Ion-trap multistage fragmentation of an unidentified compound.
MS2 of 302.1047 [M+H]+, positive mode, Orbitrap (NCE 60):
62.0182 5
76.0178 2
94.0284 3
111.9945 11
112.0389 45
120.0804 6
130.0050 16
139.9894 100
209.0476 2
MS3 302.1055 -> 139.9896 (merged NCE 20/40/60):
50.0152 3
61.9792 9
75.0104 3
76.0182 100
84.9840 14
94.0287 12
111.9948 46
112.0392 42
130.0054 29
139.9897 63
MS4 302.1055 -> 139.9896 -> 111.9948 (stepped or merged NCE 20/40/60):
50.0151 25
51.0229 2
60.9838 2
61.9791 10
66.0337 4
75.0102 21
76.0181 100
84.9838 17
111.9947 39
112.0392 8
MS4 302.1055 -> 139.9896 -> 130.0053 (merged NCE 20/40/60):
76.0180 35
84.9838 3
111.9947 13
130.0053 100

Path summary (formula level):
C16H17ClN3O+ -(C10H14N2)-> C6H3ClNO+ -(CO)-> C5H3ClN+
{"formula": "C16H16ClN3O", "smiles": "n1cccc(C(=O)N2CCN(c3ccccc3)CC2)c1Cl", "name": "1-(2-CHLORONICOTINOYL)-4-PHENYLPIPERAZINE"}
